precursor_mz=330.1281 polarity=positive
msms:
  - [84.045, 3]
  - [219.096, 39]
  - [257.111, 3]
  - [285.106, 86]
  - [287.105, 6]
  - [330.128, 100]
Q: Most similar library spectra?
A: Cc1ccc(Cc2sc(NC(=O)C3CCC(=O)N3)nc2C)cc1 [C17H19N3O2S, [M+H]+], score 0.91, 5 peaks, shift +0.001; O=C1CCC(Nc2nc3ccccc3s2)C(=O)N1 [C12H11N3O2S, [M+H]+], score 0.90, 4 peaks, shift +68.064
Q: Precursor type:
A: [M+H]+
Q: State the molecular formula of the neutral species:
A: C17H19N3O2S
Q: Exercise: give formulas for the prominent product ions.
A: 285.106 C16H17N2OS+; 257.111 C15H17N2S+; 219.096 C12H15N2S+
Q: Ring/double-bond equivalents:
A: 10
Q: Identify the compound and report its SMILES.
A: Cc1cccc(Cc2sc(NC(=O)C3CCC(=O)N3)nc2C)c1
Q: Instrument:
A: Bruker timsTOF Pro 2
Q: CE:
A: 20 eV
Q: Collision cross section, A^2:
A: 186.1
